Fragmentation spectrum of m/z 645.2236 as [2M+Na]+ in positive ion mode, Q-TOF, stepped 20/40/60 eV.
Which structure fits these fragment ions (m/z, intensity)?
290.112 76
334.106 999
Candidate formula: C15H18FNO5.
